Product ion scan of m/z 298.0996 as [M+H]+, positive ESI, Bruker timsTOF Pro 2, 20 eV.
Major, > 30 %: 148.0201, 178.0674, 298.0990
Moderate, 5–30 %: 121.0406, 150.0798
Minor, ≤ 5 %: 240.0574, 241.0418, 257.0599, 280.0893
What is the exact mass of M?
297.0914
Which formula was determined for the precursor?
C16H13FN3O2+
Write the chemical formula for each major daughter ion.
280.0893 C16H11FN3O+, 257.0599 C13H8FN3O2+, 240.0574 C13H7FN3O+, 178.0674 C10H9FNO+, 148.0201 C8H3FNO+
How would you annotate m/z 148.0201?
C8H3FNO+
Precursor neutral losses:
H2O (water) to 280.0893
What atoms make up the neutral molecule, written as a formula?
C16H12FN3O2
What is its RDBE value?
12
Substructure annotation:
amide; nitrile; benzene ring; pyridine; aryl fluoride
Translate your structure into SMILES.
CC1CN(C(=O)c2cccc(F)c2C#N)c2cccnc2O1
Compound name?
2-fluoro-6-{3-methyl-1H,2H,3H-pyrido[2,3-b][1,4]oxazine-1-carbonyl}benzonitrile
